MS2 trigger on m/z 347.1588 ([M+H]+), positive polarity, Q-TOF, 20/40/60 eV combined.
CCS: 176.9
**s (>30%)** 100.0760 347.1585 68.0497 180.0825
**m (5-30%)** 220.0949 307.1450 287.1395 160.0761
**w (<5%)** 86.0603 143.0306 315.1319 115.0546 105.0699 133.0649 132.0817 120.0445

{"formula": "C16H21F3N2O3", "smiles": "COC1CNC(C(=O)NC(C)COc2ccccc2C(F)(F)F)C1"}
